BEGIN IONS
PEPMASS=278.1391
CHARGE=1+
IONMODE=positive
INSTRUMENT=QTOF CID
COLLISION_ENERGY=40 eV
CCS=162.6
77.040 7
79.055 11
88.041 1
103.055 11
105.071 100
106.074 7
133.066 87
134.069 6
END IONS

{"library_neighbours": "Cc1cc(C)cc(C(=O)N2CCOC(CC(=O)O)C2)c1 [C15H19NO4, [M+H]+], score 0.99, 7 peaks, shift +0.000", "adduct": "[M+H]+", "neutral_mass": "277.1314", "formula": "C15H19NO4", "diagnostic_ions": "77.040 = phenyl", "name": "2-[4-(2,5-dimethylbenzoyl)morpholin-2-yl]acetic acid", "smiles": "C(=O)(O)CC1CN(C(=O)c2cc(C)ccc2C)CCO1"}
